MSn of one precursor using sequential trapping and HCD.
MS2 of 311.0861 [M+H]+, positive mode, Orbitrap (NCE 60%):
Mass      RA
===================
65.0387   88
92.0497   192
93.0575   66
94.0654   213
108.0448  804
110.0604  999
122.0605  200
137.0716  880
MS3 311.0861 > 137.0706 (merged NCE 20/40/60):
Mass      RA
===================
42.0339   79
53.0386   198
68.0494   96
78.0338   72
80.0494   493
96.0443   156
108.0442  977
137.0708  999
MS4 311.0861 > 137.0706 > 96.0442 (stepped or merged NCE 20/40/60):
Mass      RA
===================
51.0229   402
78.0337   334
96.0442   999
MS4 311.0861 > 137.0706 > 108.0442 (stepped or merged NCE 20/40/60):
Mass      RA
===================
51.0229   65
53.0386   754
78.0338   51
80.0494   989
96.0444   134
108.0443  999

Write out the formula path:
C14H16FN2O3S+ -(C7H7FO2S)-> C7H9N2O+ -(C2H3N)-> C5H6NO+
C14H16FN2O3S+ -(C7H7FO2S)-> C7H9N2O+ -(CH3N)-> C6H6NO+
Formula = C14H15FN2O3S
Name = 2-FLUORO-N-[(2-METHOXYPYRIDIN-3-YL)METHYL]-N-METHYLBENZENE-1-SULFONAMIDE
Smiles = COc1ncccc1CN(C)S(=O)(=O)c1ccccc1F
